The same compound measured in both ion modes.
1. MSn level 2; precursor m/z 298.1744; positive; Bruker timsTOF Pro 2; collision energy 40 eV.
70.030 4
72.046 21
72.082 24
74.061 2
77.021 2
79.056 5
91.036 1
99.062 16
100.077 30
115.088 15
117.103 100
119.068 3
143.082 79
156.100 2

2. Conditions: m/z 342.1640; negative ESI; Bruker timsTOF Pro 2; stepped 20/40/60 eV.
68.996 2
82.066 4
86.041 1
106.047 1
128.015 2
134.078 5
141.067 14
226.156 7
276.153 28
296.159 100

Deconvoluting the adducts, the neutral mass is 297.1671 from 298.1744 as [M+H]+, 297.1658 from 342.1640 as [M+HCOO]-.
Formula: C12H22F3N3O2
Fragments: from the [M+HCOO]- precursor, 296.159 C12H21F3N3O2-, 276.153 C12H20F2N3O2-, 226.156 C11H20N3O2-, 141.067 C6H9N2O2-, 134.078 C6H10F2N-
Smiles: CCC(C)C(NC(=O)NC(C)C(=O)N(C)C)C(F)(F)F
Name: (2S)-N,N-dimethyl-2-{[(1,1,1-trifluoro-3-methylpentan-2-yl)carbamoyl]amino}propanamide
